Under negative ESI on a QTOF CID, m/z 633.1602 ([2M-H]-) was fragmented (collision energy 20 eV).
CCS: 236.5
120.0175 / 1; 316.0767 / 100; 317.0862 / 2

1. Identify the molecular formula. C15H15N3O3S
